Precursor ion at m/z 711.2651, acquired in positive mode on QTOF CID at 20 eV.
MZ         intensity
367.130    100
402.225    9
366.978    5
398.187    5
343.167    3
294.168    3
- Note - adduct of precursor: [2M+Na]+
- What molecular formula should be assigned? C19H16N6O
